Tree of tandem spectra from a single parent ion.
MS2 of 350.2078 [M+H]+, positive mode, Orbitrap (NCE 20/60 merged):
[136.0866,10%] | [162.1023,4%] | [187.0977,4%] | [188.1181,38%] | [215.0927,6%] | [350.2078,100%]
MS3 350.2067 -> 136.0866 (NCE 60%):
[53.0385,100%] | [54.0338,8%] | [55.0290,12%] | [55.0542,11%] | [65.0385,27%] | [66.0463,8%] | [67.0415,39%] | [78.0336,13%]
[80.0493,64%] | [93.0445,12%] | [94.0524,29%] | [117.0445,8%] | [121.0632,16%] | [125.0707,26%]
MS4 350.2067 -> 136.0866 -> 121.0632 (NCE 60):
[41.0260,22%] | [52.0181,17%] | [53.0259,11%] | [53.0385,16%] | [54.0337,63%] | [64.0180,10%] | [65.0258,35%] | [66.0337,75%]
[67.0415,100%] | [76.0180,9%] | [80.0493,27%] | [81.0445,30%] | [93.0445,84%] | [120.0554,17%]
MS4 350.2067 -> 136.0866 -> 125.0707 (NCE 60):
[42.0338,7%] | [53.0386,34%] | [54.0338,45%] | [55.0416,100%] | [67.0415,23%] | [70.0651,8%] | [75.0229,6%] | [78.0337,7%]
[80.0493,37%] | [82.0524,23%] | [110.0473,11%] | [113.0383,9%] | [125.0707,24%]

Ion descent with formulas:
C19H24N7+ -(C12H14N4)-> C7H10N3+ -(CH3)-> C6H7N3+
{"formula": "C19H23N7", "smiles": "n1c(C2CC2)ccc2nnc(C3CCN(c4ncc(CC)cn4)CC3)n12"}
